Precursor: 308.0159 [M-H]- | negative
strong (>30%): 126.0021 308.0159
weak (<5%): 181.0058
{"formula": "C14H12ClNO3S", "precursor_ion": "C14H11ClNO3S-", "fragments": "181.0058 C9H6ClO2-, 126.0021 C5H4NOS-", "name": "3-(2-chlorophenyl)-3-[(thiophen-3-yl)formamido]propanoic acid", "smiles": "O=C(O)CC(NC(=O)c1ccsc1)c1ccccc1Cl", "instrument": "Bruker timsTOF Pro 2", "collision_energy": "20 eV", "ccs": "171.2"}
